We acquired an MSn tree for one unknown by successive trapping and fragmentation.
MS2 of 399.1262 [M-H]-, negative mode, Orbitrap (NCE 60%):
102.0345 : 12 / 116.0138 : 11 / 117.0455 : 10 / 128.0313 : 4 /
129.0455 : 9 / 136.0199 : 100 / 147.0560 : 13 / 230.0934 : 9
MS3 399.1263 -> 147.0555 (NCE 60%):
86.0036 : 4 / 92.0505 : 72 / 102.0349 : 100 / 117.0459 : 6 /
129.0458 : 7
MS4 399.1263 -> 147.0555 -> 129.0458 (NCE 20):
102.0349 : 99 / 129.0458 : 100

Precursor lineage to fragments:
C20H17F2N4O3- -(C12H10F2N2O2)-> C8H7N2O- -(H2O)-> C8H5N2-
1. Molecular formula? C20H18F2N4O3
2. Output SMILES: O=C(Cn1nc(C(=O)N2CCOCC2)c2ccccc21)Nc1ccc(F)cc1F
3. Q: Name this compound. N-(2,4-DIFLUOROPHENYL)-2-[3-(MORPHOLINE-4-CARBONYL)-1H-INDAZOL-1-YL]ACETAMIDE
